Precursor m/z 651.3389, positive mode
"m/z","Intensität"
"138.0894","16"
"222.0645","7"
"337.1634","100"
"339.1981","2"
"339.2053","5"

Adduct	[2M+Na]+
Formula	C17H22N4O2
Smiles	Cc1cn(-c2ccccc2)nc1NC(=O)NC(CCO)C1CC1
Name	3-(1-cyclopropyl-3-hydroxypropyl)-1-(4-methyl-1-phenyl-1H-pyrazol-3-yl)urea
Instrument	Bruker timsTOF Pro 2
Collision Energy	40 eV
Ccs	270.8
